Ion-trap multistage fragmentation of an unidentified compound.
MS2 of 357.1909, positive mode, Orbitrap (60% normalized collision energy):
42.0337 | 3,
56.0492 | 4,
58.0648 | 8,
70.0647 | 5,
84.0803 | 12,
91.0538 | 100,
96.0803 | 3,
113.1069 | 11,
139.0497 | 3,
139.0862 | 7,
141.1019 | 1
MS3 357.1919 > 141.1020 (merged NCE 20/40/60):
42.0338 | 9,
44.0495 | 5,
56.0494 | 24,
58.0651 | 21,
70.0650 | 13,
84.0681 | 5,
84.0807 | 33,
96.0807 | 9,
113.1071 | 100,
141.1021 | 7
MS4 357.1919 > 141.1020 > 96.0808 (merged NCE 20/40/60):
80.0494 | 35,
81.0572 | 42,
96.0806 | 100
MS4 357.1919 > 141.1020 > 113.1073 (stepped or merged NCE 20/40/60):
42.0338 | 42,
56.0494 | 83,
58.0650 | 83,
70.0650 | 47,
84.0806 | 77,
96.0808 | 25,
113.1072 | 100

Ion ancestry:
C19H25N4O3+ -(C12H12N2O2)-> C7H13N2O+ -(CH3NO)-> C6H10N+
C19H25N4O3+ -(C12H12N2O2)-> C7H13N2O+ -(CO)-> C6H13N2+
Adduct: [M+H]+
Formula: C19H24N4O3
Smiles: O=C(NC1CCN(Cc2ccccc2)C1=O)N1CCN(C2CC2)C(=O)C1
